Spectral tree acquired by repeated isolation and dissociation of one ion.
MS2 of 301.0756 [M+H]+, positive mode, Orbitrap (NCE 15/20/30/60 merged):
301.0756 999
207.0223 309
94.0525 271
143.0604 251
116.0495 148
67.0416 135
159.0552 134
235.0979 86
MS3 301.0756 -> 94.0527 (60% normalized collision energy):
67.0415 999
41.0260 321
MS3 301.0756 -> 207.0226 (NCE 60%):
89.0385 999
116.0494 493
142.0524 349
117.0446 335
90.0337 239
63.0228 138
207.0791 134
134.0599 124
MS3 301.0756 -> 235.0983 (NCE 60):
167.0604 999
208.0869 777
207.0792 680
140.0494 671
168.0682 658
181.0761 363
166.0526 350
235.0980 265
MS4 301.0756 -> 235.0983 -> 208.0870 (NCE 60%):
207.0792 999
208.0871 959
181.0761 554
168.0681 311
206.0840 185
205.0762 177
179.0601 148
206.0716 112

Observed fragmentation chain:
C14H13N4O2S+ -(C9H7N2O2S)-> C5H6N2+
C14H13N4O2S+ -(C5H6N2)-> C9H7N2O2S+
Q: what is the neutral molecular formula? C14H12N4O2S
Structure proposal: c1(S(=O)(=O)Nc2ccccn2)ccc(-n2cccn2)cc1
Common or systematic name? 4-(1H-pyrazol-1-yl)-N-(pyridin-2-yl)benzene-1-sulfonamide
